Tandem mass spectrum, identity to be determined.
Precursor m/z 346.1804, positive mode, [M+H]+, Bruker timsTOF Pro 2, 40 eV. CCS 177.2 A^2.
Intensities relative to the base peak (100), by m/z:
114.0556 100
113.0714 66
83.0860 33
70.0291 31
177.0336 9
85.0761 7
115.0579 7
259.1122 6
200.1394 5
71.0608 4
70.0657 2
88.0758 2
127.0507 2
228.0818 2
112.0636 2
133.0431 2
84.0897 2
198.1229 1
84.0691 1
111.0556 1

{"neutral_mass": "345.1722", "precursor_ion": "C15H28N3O4S+", "fragments": "259.1122 C11H19N2O3S+, 200.1394 C9H18N3O2+, 114.0556 C5H8NO2+, 113.0714 C5H9N2O+, 85.0761 C4H9N2+, 83.0860 C6H11+, 71.0608 C3H7N2+, 70.0291 C3H4NO+", "formula": "C15H27N3O4S", "groups": "sulfonamide; urea; piperazine; morpholine", "smiles": "O=C(N1CCOCC1)N1CCN(S(=O)(=O)C2CCCCC2)CC1"}
